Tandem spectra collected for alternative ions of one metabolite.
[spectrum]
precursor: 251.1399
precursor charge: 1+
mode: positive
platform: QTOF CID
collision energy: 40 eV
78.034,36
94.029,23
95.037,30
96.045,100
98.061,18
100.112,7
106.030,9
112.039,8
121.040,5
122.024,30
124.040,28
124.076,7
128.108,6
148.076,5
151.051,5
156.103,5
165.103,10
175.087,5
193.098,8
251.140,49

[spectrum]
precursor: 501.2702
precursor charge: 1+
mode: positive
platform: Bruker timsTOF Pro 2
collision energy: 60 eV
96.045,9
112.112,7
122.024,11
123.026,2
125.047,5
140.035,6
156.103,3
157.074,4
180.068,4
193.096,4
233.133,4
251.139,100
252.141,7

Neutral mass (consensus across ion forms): 250.1326 from 251.1399 as [M+H]+, 250.1315 from 501.2702 as [2M+H]+
Formula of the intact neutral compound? C13H18N2O3. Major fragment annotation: from the [M+H]+ precursor, 124.040 C6H6NO2+; 122.024 C6H4NO2+; 96.045 C5H6NO+; 95.037 C5H5NO+; 78.034 C5H4N+. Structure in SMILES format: CC1COC(C)(C)CN1C(=O)c1cc[nH]c(=O)c1.
